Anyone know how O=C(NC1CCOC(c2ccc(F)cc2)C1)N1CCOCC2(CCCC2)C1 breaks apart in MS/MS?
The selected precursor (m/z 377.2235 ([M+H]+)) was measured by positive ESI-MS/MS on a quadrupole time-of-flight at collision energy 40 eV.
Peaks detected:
>30%	95.0860 [C7H11+], 135.0610 [C9H8F+]
5-30%	88.0402 [C3H6NO2+], 109.0454 [C7H6F+], 133.0452 [C9H6F+], 146.0532 [C10H7F+], 156.1390 [C9H18NO+], 161.0767 [C11H10F+], 182.1183
<5%	67.0553 [C5H7+], 93.0702 [C7H9+], 115.0547 [C9H7+]
CCS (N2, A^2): 192.3
